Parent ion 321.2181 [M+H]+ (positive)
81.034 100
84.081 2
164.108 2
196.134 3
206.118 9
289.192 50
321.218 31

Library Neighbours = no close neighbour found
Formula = C18H28N2O3
Fragments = 289.192 C17H25N2O2+, 206.118 C12H16NO2+, 81.034 C5H5O+
Name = 1-cyclohexyl-1-[(furan-3-yl)methyl]-3-[(1-methoxycyclobutyl)methyl]urea
Smiles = COC1(CNC(=O)N(Cc2ccoc2)C2CCCCC2)CCC1
Instrument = Bruker timsTOF Pro 2
Collision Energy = 20/40/60 eV combined
Ccs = 178.0
